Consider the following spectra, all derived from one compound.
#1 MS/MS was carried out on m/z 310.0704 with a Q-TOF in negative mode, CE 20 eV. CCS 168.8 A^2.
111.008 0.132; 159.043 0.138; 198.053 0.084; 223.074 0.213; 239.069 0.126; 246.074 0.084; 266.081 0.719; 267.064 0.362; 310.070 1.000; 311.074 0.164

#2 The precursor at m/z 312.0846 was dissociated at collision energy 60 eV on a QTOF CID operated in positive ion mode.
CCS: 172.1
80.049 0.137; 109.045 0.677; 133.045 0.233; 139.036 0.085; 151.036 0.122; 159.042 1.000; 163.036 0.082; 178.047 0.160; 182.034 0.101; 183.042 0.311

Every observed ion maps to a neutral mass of 311.0777 from 310.0704 as [M-H]-; 311.0773 from 312.0846 as [M+H]+.
formula: C15H12F3NO3
fragments: from the [M-H]- precursor, 266.081 C14H11F3NO-; 239.069 C13H10F3O-; 198.053 C10H7F3N-; 111.008 C5H3O3-
name: 2-({3-[4-(trifluoromethyl)phenyl]prop-2-yn-1-yl}carbamoyl)cyclopropane-1-carboxylic acid
smiles: O=C(O)C1CC1C(=O)NCC#Cc1ccc(C(F)(F)F)cc1
